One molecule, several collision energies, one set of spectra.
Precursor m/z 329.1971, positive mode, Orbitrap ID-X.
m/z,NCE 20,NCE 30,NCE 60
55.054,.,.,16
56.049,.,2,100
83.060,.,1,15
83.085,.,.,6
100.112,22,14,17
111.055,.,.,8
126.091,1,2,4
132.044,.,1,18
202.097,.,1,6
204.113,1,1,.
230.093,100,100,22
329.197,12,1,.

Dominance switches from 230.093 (C12H12N3O2+) to 56.049 (C3H6N+) across the collision energy range.
Ionized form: [M+H]+
Which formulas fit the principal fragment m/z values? 230.093 C12H12N3O2+, 100.112 C6H14N+, 83.060 C4H7N2+, 56.049 C3H6N+, 55.054 C4H7+
Proposed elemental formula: C18H24N4O2
Q: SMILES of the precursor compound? Cc1c(NC(=O)N2CCC(C)CC2)c(=O)n(-c2ccccc2)n1C
